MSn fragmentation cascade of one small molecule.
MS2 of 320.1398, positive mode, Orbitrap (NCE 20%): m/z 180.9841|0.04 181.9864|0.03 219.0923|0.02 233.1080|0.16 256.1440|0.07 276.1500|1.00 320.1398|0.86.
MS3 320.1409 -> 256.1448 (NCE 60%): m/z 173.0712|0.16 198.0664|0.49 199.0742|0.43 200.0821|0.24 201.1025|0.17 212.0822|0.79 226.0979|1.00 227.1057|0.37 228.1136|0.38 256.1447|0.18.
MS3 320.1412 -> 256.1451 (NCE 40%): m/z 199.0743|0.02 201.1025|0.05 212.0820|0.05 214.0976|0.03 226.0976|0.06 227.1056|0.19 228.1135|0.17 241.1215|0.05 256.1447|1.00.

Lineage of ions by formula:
C16H19FN3O3+ -(CHFO2)-> C15H18N3O+
Adduct: [M+H]+
Formula: C16H18FN3O3
Smiles: CCn1cc(C(=O)O)c(=O)c2cc(F)c(N3CCNCC3)cc21
Name: norfloxacin
